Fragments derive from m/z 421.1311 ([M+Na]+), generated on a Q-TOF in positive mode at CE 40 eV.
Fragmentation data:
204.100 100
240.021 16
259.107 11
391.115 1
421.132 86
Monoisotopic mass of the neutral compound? 398.1413. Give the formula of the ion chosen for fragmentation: C20H22N4NaO3S+. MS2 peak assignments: 240.021 C12H6N3OS+; 204.100 C10H15NNaO2+. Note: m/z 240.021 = C12H6N3OS+. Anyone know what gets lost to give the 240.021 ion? C8H16NNaO2. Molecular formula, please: C20H22N4O3S. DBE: 12. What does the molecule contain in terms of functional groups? methoxy, urea, benzene ring, pyrrolidine, furan. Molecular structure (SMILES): COCc1ccc(C2CCCN2C(=O)NCc2nnc(-c3ccccc3)s2)o1.
